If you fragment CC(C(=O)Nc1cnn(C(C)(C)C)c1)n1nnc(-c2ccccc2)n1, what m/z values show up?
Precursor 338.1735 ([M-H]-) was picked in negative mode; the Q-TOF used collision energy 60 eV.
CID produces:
89.040,57; 108.021,4; 117.046,100; 145.051,6
CCS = 195.3
